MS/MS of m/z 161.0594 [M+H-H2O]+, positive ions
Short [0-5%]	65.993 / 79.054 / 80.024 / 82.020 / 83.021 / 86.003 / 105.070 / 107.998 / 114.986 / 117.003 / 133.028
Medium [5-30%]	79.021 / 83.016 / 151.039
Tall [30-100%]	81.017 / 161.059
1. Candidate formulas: C8H12F2S (-0.5 ppm), C10H10O3 (-1.7 ppm), C5H11ClN4O (+3.1 ppm)
2. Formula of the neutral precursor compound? C10H10O3
3. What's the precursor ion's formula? C10H9O2+
4. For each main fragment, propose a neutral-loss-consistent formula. 133.028 C8H5O2+, 105.070 C8H9+
5. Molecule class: Coumarans
6. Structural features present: carboxylic acid; benzene ring
7. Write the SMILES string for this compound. C1(C)Cc2cccc(C(=O)O)c2O1
8. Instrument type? Orbitrap ID-X
9. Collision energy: NCE 20%
